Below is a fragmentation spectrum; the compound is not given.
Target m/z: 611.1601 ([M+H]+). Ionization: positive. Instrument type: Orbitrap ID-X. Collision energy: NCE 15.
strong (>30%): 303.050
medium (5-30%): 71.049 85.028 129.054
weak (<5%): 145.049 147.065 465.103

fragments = 303.050 C15H11O7+; 129.054 C6H9O3+; 85.028 C4H5O2+
formula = C27H30O16
class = Flavonoid glycosides
name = RUTIN
smiles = CC1OC(OCC2OC(Oc3c(-c4ccc(O)c(O)c4)oc4cc(O)cc(O)c4c3=O)C(O)C(O)C2O)C(O)C(O)C1O
